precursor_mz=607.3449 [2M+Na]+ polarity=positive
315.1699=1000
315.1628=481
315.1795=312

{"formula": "C16H24N2O3", "instrument": "Bruker timsTOF Pro 2", "collision_energy": "60 eV", "ccs": "258.9"}
